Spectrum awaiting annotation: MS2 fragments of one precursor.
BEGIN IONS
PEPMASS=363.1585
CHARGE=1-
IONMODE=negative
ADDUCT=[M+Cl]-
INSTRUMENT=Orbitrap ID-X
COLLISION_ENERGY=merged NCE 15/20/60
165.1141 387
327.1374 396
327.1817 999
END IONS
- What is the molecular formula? C18H24N4O2
- Annotated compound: 3-(3-METHOXYPHENYL)-1-[4-(5-METHYL-4H-1,2,4-TRIAZOL-3-YL)PIPERIDIN-1-YL]PROPAN-1-ONE
- Suggested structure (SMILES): COc1cccc(CCC(=O)N2CCC(c3n[nH]c(C)n3)CC2)c1
